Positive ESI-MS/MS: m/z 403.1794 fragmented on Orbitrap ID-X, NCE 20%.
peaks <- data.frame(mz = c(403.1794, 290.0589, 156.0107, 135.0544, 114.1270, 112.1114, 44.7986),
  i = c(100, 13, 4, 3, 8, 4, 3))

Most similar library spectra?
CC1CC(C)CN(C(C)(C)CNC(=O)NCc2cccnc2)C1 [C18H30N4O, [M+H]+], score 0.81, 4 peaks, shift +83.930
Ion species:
[M+H]+
Monoisotopic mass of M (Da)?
402.1726
Formula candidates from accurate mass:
C20H26N4O3S (-1.1 ppm), C13H29ClFN6O3P (+2.5 ppm), C20H24ClFN6 (-3.4 ppm); 60 CHNOPSFCl formulas within 5 ppm
State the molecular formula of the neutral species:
C20H26N4O3S
Can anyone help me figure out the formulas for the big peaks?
290.0589 C13H12N3O3S+; 156.0107 C6H6NO2S+; 135.0544 C7H7N2O+; 114.1270 C7H16N+; 112.1114 C7H14N+
Equivalents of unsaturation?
10
Structure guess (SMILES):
CC1CC(C)CN(S(=O)(=O)c2ccc(NC(=O)NCc3cccnc3)cc2)C1
